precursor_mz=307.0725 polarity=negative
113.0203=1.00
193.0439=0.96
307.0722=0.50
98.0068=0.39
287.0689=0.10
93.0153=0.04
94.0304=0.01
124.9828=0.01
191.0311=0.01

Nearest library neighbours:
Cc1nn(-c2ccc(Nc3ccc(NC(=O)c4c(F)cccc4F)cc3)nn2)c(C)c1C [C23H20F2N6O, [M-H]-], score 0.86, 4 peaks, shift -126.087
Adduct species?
[M-H]-
Which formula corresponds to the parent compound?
C15H14F2N2OS
Formula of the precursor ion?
C15H13F2N2OS-
Major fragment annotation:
193.0439 C9H9N2OS-; 113.0203 C6H3F2-; 98.0068 C4H4NS-
What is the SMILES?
Cc1csc(C(NC(=O)c2cccc(F)c2F)C2CC2)n1
Best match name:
N-[cyclopropyl(4-methyl-1,3-thiazol-2-yl)methyl]-2,3-difluorobenzamide
Which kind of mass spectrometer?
Bruker timsTOF Pro 2
Which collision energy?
20 eV
CCS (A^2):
170.2
